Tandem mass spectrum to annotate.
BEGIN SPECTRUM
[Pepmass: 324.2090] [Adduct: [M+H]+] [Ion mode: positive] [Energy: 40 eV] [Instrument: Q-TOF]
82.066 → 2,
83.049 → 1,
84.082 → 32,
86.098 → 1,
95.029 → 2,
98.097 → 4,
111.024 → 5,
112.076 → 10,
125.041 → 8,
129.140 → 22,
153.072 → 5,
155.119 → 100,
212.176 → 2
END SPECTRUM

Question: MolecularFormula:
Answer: C17H26FN3O2
Question: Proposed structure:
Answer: CC(COc1ccc(F)cc1)NC(=O)N1CCC(CN(C)C)C1
